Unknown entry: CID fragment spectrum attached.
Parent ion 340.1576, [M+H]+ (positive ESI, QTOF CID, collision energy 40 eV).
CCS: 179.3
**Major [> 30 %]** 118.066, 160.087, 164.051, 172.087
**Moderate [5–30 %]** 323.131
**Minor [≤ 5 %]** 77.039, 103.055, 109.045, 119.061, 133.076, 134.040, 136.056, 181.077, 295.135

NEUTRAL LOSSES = H3N (ammonia) to 323.131
FORMULA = C18H18FN5O
SMILES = Cc1cc(NCc2nnc(-c3ccccc3)n2C)c(C(N)=O)cc1F
